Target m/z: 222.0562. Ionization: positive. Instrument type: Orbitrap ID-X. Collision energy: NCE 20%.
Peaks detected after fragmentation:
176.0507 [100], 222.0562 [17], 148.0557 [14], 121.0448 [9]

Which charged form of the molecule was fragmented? [M+H]+. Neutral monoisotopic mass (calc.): 221.0488. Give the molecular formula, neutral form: C11H8FNO3. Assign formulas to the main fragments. 176.0507 C10H7FNO+, 148.0557 C9H7FN+. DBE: 8. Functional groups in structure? carboxylic acid; benzene ring; aryl fluoride. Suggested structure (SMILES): O=C(O)Cc1coc(-c2ccc(F)cc2)n1.
